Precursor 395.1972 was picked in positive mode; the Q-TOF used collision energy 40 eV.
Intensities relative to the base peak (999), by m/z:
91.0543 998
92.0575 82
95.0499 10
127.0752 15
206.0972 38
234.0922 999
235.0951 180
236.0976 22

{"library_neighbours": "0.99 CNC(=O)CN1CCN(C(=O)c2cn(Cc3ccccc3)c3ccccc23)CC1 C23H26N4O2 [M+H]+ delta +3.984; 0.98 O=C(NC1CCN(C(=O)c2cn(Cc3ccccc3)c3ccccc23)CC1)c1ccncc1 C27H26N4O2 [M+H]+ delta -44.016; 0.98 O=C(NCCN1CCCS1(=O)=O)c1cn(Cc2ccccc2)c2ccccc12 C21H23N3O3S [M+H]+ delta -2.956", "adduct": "[M+H]+", "formula": "C23H26N2O4", "precursor_ion": "C23H27N2O4+", "fragments": "234.0922 C16H12NO+, 206.0972 C15H12N+, 91.0543 C7H7+", "diagnostic_ions": "91.0543 = benzyl/tropylium", "smiles": "c1c(C(=O)NC2COCCC2(O)COC)c2ccccc2n1Cc1ccccc1"}
